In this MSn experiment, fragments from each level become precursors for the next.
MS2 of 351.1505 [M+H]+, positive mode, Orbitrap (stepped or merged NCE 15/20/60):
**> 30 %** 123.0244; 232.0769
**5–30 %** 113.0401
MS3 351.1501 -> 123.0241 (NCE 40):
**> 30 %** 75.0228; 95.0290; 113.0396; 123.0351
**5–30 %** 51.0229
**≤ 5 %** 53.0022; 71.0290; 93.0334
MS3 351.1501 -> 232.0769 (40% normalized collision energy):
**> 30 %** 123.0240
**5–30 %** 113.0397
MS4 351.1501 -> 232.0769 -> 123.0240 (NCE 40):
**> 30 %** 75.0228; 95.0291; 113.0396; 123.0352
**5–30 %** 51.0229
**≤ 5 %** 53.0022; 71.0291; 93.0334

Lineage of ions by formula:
C21H20FN2O2+ -(C14H16N2O)-> C7H4FO+
C21H20FN2O2+ -(C8H9N)-> C13H11FNO2+ -(C6H7NO)-> C7H4FO+
Assigned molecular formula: C21H19FN2O2. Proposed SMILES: O=C(NCC(c1ccco1)N1CCc2ccccc21)c1cccc(F)c1.
